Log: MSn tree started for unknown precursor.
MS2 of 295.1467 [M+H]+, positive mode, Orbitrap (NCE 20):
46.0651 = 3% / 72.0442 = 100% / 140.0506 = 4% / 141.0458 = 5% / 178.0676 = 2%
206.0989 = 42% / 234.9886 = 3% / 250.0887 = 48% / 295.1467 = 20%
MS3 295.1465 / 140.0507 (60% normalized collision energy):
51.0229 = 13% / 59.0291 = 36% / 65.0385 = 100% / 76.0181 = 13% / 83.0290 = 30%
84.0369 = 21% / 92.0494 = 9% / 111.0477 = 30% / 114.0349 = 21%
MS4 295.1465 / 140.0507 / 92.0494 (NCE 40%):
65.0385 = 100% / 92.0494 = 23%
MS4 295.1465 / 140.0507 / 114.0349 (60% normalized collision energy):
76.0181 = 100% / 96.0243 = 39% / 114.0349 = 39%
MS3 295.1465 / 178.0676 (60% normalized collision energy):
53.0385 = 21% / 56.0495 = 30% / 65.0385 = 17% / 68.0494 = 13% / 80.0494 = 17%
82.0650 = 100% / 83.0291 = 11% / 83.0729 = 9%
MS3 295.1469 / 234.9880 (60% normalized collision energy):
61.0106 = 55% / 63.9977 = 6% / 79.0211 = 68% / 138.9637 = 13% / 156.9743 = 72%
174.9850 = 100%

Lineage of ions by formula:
C12H21F2N2O4+, minus C5H11NO2 gives C7H10F2NO2+
formula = C12H20F2N2O4
smiles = CCOC(=O)C(F)(F)C1(O)CCN(C(=O)N(C)C)CC1
